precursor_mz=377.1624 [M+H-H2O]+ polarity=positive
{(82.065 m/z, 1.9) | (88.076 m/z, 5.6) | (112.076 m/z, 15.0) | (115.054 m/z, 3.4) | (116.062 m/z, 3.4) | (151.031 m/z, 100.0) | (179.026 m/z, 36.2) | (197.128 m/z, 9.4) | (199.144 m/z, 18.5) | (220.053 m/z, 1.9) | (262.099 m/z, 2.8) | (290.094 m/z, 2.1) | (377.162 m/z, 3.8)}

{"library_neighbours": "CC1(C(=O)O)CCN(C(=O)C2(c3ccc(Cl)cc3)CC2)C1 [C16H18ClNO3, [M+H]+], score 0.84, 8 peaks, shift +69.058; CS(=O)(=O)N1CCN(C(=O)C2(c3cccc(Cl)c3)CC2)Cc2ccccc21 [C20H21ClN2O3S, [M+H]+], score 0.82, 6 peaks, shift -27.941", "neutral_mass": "394.1659", "formula": "C20H27ClN2O4", "fragments": "199.144 C10H19N2O2+, 197.128 C10H17N2O2+, 179.026 C10H8ClO+, 151.031 C9H8Cl+, 116.062 C9H8+, 115.054 C9H7+, 112.076 C6H10NO+, 88.076 C4H10NO+", "smiles": "CCC(O)(C(=O)N1CCC(C(=O)N2CCOCC2)CC1)c1cccc(Cl)c1", "instrument": "Orbitrap ID-X", "collision_energy": "NCE 30%"}
